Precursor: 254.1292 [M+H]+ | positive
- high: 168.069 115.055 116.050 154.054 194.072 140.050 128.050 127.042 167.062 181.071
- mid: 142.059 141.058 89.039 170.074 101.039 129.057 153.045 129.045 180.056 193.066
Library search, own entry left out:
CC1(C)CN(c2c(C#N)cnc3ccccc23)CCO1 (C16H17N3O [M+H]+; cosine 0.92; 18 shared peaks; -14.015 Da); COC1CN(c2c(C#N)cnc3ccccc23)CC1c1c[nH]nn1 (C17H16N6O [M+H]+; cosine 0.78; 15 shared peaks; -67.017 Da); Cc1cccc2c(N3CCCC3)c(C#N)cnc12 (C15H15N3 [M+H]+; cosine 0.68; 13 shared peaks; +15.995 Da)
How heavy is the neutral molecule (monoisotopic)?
253.1215
What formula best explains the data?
C15H15N3O
Loss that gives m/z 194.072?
C3H8O
Any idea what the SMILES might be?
CC1CN(c2c(C#N)cnc3ccccc23)CCO1
Instrument:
Bruker timsTOF Pro 2
Which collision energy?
60 eV
Collision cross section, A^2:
157.6
